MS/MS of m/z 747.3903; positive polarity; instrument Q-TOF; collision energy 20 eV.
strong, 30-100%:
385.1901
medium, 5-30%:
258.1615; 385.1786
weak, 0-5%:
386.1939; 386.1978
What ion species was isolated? [2M+Na]+
Candidate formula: C20H27FN2O3
